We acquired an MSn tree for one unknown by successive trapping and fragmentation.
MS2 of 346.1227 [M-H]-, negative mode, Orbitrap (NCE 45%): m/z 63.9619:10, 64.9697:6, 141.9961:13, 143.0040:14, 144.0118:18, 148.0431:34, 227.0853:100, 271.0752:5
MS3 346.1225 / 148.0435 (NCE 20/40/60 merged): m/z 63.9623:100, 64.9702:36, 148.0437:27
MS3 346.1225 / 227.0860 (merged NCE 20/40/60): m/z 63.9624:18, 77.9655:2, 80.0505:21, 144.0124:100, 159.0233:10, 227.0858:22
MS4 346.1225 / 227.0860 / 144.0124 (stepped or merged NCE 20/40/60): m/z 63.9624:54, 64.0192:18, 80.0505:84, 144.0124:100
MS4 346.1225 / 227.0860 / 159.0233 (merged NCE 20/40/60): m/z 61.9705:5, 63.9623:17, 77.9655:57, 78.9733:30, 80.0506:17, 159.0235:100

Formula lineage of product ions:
C17H20N3O3S-, minus C12H10N2O gives C5H10NO2S-
C17H20N3O3S-, minus C7H5NO gives C10H15N2O2S-, minus C5H9N gives C5H6NO2S-
C17H20N3O3S-, minus C7H5NO gives C10H15N2O2S-, minus C5H8 gives C5H7N2O2S-
1. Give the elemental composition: C17H21N3O3S
2. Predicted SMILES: Cn1cc(S(=O)(=O)N2CCCCC2)cc1C(=O)Nc1ccccc1
3. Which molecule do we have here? 1-METHYL-N-PHENYL-4-(PIPERIDINE-1-SULFONYL)-1H-PYRROLE-2-CARBOXAMIDE
